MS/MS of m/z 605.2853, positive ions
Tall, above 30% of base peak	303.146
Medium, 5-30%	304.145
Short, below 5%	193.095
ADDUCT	[2M+H]+
NEUTRAL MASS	302.1379
FORMULA	C15H18N4O3
RDBE	9
SMILES	o1ccc(C(=O)N2CCN(Cc3nnc(C4CC4)o3)CC2)c1
NAME	1-[(5-cyclopropyl-1,3,4-oxadiazol-2-yl)methyl]-4-(furan-3-carbonyl)piperazine
INSTRUMENT	Bruker timsTOF Pro 2
COLLISION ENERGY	20 eV
CCS	238.2
